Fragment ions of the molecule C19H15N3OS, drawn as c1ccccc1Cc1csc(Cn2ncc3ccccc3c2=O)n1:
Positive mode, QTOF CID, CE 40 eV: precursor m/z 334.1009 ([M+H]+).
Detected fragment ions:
188.0532 999
187.0454 88
171.0261 30
161.0418 43
159.0556 163
155.0733 170
154.0658 42
148.0341 253
147.0267 358
144.0808 69
143.0737 47
132.0448 95
129.0702 690
128.0623 127
127.0546 31
115.0545 155
103.0547 37
